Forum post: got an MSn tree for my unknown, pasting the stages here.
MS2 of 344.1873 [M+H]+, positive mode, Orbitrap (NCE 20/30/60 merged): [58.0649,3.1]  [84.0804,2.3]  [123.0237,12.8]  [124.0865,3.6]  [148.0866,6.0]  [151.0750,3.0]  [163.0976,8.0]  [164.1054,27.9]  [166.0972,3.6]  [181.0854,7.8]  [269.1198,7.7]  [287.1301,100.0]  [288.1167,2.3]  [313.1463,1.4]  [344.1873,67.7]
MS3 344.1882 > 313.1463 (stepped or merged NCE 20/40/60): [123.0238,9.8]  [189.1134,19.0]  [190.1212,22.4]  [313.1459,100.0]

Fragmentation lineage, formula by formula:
C18H23FN5O+ -(CH5N)-> C17H18FN4O+
Q: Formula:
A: C18H22FN5O
Q: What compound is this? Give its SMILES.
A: Cc1nc(N2CCN(C)CC2)nc(C)c1NC(=O)c1cccc(F)c1
